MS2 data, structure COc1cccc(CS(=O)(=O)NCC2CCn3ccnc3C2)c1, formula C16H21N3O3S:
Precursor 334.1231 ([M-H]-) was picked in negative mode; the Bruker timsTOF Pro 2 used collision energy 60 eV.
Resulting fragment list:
63.9623	999	O2S-
64.9724	357
106.0431	142
106.0541	88	C6H6N2-
117.0475	47	C7H5N2-
125.0724	51
